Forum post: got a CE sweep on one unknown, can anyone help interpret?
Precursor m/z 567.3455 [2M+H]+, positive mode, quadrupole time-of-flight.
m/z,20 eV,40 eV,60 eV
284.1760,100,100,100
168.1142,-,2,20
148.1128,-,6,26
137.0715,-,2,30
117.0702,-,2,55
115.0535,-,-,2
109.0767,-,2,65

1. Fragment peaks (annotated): 284.1760 C17H22N3O+; 168.1142 C8H14N3O+; 148.1128 C10H14N+; 137.0715 C7H9N2O+; 117.0702 C9H9+; 109.0767 C6H9N2+
2. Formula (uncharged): C17H21N3O
3. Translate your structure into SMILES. c1cccc2c1CC(N(C)C(=O)Cc1c(C)n[nH]c1C)C2
